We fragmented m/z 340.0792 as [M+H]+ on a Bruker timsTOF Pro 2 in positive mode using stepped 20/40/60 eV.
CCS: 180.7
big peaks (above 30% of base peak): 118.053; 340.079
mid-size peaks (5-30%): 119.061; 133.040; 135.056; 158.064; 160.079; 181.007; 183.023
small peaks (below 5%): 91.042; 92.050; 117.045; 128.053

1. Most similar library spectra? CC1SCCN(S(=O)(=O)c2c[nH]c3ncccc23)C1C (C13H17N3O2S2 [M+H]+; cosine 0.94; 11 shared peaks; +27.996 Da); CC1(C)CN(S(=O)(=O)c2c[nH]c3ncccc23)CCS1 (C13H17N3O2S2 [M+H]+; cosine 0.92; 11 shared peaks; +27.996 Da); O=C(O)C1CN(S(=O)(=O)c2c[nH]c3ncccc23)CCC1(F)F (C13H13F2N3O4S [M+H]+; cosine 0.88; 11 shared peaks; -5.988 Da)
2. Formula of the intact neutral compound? C14H17N3O3S2
3. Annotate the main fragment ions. 183.023 C7H7N2O2S+, 181.007 C7H5N2O2S+, 158.064 C7H12NOS+, 119.061 C7H7N2+, 118.053 C7H6N2+
4. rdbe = 8
5. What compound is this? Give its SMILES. O=S(=O)(c1c[nH]c2ncccc12)N1CCSC2COCCC21
